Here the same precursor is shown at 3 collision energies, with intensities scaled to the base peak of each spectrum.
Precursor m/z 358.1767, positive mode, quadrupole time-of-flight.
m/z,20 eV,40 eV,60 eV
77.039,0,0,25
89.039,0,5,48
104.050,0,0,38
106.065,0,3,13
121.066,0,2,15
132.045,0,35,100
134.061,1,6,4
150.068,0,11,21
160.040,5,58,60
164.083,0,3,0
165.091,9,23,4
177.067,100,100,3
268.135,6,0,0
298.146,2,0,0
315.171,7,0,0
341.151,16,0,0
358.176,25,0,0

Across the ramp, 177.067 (C9H9N2O2+) is the base peak at the low end and 132.045 (C8H6NO+) at the high end.
1. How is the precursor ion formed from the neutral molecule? [M+H]+
2. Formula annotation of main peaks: 341.151 C19H21N2O4+; 177.067 C9H9N2O2+; 165.091 C10H13O2+; 160.040 C9H6NO2+; 132.045 C8H6NO+; 121.066 C8H9O+; 106.065 C7H8N+; 104.050 C7H6N+
3. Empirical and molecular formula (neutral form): C19H23N3O4
4. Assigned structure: COc1ccc(CCNC(=O)c2ccc(CNC(N)=O)cc2)cc1OC
